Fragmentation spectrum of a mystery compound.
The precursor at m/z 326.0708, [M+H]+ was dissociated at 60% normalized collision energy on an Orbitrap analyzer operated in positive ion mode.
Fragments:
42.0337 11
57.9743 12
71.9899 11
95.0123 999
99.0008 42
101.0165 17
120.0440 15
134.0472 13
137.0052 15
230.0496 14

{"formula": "C15H11N5O2S", "smiles": "Cc1nnc2sc(-c3ccc(NC(=O)c4ccco4)cc3)nn12"}
